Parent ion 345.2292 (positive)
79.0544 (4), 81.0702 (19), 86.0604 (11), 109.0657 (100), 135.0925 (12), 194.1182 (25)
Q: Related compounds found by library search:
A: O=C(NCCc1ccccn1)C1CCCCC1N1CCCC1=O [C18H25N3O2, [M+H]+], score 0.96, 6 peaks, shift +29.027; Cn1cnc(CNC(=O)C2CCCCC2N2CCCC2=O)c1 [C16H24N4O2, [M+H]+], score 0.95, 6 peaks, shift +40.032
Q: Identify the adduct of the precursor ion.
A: [M+H]+
Q: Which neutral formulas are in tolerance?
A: C19H28N4O2 (+2.0 ppm), C9H26F2N10O2 (+3.2 ppm), C12H25FN10O (+6.5 ppm), C15H24N10 (+9.8 ppm); 24 CHNOPSFCl formulas within 10 ppm
Q: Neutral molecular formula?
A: C19H28N4O2
Q: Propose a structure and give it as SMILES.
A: Cn1nc(CNC(=O)C2CCCCC2N2CCCC2=O)cc1C1CC1
Q: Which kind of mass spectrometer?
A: Bruker timsTOF Pro 2
Q: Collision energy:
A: 40 eV
Q: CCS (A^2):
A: 182.2
